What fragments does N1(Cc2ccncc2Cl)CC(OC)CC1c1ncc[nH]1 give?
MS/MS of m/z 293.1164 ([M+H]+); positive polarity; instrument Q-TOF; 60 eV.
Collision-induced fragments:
193.0531 (10, C10H10ClN2+), 157.0762 (2, C10H9N2+), 126.0109 (100, C6H5ClN+), 98.9998 (25), 91.0418 (12, C6H5N+), 90.0342 (26, C6H4N+), 72.9849 (6), 67.0425 (2, C4H5N+)
Collision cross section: 159.2
